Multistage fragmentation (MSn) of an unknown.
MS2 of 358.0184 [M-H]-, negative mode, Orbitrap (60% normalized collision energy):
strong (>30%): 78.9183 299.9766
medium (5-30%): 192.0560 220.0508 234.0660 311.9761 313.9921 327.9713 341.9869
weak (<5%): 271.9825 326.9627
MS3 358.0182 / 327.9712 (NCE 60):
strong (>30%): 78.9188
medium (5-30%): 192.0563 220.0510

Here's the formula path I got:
C16H13BrN3O2-, minus C2H6 gives C14H7BrN3O2-
formula	C16H14BrN3O2
class	Organoheterocyclic compounds > Diazanaphthalenes > Benzodiazines
smiles	COc1cc2ncnc(Nc3cccc(Br)c3)c2cc1OC
